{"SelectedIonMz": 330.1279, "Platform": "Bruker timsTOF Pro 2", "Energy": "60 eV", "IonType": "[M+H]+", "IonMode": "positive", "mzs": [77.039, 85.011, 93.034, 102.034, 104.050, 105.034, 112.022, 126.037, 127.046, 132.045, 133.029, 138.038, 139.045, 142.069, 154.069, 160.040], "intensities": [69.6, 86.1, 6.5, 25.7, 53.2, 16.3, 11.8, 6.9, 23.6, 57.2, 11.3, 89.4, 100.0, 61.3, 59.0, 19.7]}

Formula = C17H19N3O2S
Smiles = CC(C)c1nc(CCNC(=O)Cc2noc3ccccc23)cs1
